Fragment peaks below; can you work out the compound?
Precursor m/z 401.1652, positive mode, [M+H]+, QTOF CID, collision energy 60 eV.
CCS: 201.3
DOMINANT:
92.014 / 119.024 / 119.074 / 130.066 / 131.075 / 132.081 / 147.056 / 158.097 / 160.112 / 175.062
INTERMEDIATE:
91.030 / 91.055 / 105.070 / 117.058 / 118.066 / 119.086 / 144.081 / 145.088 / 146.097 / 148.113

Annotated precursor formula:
C20H25N4O3S+
m/z 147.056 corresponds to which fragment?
C8H7N2O+
What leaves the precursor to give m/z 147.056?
C12H18N2O2S
Formula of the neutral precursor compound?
C20H24N4O3S
Give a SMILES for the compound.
CCc1ccc(C2CNCCN2S(=O)(=O)c2cnc3onc(CC)c3c2)cc1
